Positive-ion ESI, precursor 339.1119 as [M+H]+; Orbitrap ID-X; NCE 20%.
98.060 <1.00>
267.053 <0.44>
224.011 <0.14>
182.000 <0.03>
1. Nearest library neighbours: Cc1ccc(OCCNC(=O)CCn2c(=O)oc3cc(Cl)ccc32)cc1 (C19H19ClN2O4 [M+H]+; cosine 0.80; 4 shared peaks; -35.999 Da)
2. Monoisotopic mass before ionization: 338.1033
3. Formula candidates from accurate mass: C12H20FN2O6P (+1.0 ppm), C16H19ClN2O4 (+3.8 ppm), C16H19ClF4O (-4.2 ppm); 41 CHNOPSFCl formulas within 5 ppm
4. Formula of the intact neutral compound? C16H19ClN2O4
5. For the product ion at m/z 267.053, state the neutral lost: C4H8O
6. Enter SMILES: CC1(C)COCCN1C(=O)CCn1c(=O)oc2cc(Cl)ccc21
